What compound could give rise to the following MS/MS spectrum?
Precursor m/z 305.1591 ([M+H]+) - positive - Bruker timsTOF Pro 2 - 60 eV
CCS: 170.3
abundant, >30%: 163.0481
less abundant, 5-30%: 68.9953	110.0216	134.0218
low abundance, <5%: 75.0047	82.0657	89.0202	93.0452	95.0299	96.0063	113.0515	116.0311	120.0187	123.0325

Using [M+H]+, the arithmetic 305.1591 - 1.0073 gives 304.1518 Da for M.
Exam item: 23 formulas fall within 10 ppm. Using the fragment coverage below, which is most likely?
C13H19F3N4O +2.4 ppm, 98%
C11H16N10O +3.2 ppm, 90%
C10H20N6O5 +7.6 ppm, 93%
C12H21FN4O4 -9.4 ppm, 96%
Most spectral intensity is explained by C13H19F3N4O; it sits at +2.4 ppm with RDBE 5.
Top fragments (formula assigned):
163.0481 C6H6F3N2+, loss of C7H14N2O
134.0218 C5H3F3N+, loss of C8H17N3O
116.0311 C5H4F2N+, loss of C8H16FN3O
68.9953 CF3+, loss of C12H20N4O
Product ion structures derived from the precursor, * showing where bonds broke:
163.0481 *Cc1cc(C(F)(F)F)nn1C
68.9953 *C(F)(F)F
Answer: C13H19F3N4O, FC(F)(F)c1cc(CN2CCCNC(=O)C2CC)n(C)n1
